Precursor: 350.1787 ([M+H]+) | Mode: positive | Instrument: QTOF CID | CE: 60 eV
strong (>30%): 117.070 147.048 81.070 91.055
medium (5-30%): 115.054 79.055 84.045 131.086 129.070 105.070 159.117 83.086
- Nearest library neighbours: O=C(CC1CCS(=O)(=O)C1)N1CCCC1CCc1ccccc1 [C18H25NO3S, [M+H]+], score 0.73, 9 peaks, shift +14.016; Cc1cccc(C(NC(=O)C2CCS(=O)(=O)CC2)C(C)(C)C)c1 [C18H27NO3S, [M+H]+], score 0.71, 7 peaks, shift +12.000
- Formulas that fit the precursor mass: C19H27NO3S (+0.7 ppm), C17H29F2NS2 (+1.4 ppm), C12H24FN7O2S (+5.2 ppm), C13H27ClF3N3O2 (-8.5 ppm); 39 CHNOPSFCl formulas within 10 ppm
- Based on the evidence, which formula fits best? C19H27NO3S
- Annotate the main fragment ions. 147.048 C6H11O2S+; 117.070 C9H9+; 81.070 C6H9+
- Characteristic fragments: 91.055 = benzyl/tropylium
- Can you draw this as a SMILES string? CC1(C)CC(c2ccccc2)N(C(=O)CC2CCCS(=O)(=O)C2)C1
